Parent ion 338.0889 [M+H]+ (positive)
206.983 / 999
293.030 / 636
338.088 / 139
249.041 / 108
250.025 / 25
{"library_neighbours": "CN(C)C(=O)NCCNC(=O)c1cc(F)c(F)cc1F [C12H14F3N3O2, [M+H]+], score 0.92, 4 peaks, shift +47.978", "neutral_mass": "337.0805", "formula": "C13H15ClF3N3O2", "smiles": "CN(C)C(=O)NCCNC(=O)c1cc(Cl)cc(C(F)(F)F)c1", "instrument": "Bruker timsTOF Pro 2", "collision_energy": "20 eV"}
